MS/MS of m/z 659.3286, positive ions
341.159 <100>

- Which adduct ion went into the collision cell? [2M+Na]+
- What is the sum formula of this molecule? C16H22N4O3
- MS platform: Bruker timsTOF Pro 2
- CE: stepped 20/40/60 eV
- CCS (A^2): 256.0
